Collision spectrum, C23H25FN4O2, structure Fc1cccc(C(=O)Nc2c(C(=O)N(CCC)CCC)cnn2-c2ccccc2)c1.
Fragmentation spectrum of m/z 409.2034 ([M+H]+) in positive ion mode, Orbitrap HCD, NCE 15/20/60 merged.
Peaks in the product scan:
weak, ≤ 5 %: 264.0926 [C16H11FN3+], 409.2038 [C23H26FN4O2+]. medium, 5–30 %: 113.0393. strong, > 30 %: 102.1272 [C6H16N+], 123.0236 [C7H4FO+], 308.0830 [C17H11FN3O2+].
